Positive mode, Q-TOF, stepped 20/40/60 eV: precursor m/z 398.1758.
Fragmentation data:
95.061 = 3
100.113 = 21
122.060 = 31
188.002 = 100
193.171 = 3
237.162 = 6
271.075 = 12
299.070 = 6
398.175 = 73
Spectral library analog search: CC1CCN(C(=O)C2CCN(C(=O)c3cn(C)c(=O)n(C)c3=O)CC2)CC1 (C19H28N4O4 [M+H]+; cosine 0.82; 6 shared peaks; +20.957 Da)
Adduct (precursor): [M+H]+
Best-fit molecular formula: C18H27N3O5S
Proposed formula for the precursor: C18H28N3O5S+
Major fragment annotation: 188.002 C6H6NO4S+, 122.060 C7H8NO+, 100.113 C6H14N+
Please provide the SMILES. Cc1oc(S(N)(=O)=O)cc1C(=O)N1CCC(C(=O)N2CCCC(C)C2)CC1
